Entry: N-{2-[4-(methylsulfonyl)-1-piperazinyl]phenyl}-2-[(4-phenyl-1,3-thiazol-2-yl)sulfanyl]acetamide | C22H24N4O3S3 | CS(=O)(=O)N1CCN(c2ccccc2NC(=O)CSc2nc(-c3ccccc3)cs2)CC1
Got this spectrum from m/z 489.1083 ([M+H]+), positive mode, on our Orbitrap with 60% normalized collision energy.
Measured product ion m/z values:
strong (>30%): 102.9668 206.0092
medium (5-30%): 58.9948 72.0805 147.0915 161.0708 203.9935 234.0042
